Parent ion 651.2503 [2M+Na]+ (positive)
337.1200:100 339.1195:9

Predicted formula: C14H22N2O4S. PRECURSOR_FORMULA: C28H44N4NaO8S2+. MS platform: Bruker timsTOF Pro 2. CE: 20 eV. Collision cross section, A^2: 241.7.
